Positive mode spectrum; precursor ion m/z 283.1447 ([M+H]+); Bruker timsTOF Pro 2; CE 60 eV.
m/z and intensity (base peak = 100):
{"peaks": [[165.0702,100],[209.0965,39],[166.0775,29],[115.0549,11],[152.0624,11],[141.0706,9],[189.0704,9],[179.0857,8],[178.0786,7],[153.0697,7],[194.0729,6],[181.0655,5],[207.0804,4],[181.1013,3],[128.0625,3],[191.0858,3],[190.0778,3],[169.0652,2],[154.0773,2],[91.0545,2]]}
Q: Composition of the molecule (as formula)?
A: C17H18N2O2
Q: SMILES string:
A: CNC(=O)NCc1ccc(-c2ccc3c(c2)CCO3)cc1
